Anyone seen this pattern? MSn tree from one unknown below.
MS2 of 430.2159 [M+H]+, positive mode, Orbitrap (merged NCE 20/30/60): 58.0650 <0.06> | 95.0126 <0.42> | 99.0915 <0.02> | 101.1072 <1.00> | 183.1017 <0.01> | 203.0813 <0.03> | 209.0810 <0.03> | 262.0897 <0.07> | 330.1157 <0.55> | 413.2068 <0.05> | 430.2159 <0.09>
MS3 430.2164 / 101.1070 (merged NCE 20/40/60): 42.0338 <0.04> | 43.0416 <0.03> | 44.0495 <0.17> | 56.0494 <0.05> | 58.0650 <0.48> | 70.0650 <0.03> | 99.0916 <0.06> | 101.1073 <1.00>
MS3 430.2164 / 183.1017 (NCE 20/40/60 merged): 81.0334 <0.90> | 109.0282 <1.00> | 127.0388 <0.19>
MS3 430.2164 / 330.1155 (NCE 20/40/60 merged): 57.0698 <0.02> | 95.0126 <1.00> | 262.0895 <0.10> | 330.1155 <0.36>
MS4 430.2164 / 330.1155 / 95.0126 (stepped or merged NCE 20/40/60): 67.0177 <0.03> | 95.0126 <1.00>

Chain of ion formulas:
C23H32N3O3S+, minus C18H19NO3S gives C5H13N2+
C23H32N3O3S+, minus C5H12N2 gives C18H20NO3S+, minus C13H17NOS gives C5H3O2+
formula: C23H31N3O3S
smiles: CN1CCN(C(=O)c2c(NC(=O)c3ccco3)sc3c2CCC(C(C)(C)C)C3)CC1
